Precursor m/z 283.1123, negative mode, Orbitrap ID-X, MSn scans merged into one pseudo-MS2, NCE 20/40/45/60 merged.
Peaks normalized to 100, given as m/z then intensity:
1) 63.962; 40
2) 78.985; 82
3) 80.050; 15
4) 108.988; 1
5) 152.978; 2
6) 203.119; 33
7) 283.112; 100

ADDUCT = [M-H]-
NEUTRAL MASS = 284.1195
FORMULA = C13H20N2O3S
FRAGMENTS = 203.119 C12H15N2O-; 80.050 C5H6N-; 78.985 CH3O2S-; 63.962 O2S-
SMILES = Cc1[nH]ccc1C(=O)N1CCCC(S(C)(=O)=O)CC1
